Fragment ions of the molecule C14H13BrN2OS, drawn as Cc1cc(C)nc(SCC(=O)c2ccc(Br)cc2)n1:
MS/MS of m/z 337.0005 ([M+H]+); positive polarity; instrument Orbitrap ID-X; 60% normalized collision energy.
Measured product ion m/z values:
82.065:8 108.068:9[C6H8N2+] 118.041:8[C8H6O+] 153.048:13[C7H9N2S+] 154.055:10[C7H10N2S+] 168.964:19[C7H6Br+] 172.959:15 182.944:100[C7H4BrO+]
